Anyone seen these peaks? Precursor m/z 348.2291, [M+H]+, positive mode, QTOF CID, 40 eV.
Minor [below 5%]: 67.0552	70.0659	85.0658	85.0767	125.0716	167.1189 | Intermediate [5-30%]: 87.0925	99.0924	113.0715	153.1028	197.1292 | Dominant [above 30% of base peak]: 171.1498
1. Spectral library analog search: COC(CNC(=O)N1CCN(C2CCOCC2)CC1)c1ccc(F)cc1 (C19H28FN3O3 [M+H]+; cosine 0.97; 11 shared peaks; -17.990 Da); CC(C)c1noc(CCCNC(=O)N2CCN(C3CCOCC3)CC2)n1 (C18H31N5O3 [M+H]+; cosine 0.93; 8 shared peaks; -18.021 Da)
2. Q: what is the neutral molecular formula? C19H29N3O3
3. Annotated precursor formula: C19H30N3O3+
4. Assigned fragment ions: 197.1292 C10H17N2O2+, 171.1498 C9H19N2O+, 153.1028 C8H13N2O+, 113.0715 C5H9N2O+, 99.0924 C5H11N2+, 87.0925 C4H11N2+
5. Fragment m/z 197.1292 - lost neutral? C9H13NO
6. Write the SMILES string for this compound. COC(CNC(=O)N1CCN(C2CCOCC2)CC1)c1ccccc1
